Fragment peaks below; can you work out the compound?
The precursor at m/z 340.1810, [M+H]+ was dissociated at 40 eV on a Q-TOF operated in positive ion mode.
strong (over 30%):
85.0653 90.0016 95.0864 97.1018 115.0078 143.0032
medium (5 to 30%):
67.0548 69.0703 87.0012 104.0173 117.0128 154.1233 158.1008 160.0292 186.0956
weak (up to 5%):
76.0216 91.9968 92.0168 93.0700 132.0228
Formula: C15H25N5O2S
Smiles: CC1CCC(NC(=O)CSc2nnnn2C2CCOCC2)CC1
Name: N-(4-methylcyclohexyl)-2-{[1-(oxan-4-yl)-1H-1,2,3,4-tetrazol-5-yl]sulfanyl}acetamide
